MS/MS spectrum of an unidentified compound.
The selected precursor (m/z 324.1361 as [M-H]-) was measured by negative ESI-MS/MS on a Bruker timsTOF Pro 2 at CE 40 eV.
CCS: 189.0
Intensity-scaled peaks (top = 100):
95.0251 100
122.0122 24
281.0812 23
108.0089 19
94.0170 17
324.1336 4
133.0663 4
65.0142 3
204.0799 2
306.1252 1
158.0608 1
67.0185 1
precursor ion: C18H18N3O3-
fragments: 281.0812 C15H11N3O3-, 122.0122 C5H2N2O2-, 95.0251 C4H3N2O-
formula: C18H19N3O3
rdbe: 11
groups: amide; benzene ring; furan
smiles: C(NC(=O)c1ccc(=O)[nH]n1)(c1oc2ccccc2c1C)C(C)C
